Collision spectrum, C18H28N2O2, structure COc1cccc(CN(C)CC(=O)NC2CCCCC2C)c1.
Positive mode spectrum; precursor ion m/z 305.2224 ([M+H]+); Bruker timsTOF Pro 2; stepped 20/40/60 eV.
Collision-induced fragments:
65.039:2;
77.039:7;
78.046:6;
91.054:27;
106.041:3;
121.065:100;
164.108:38;
305.223:36
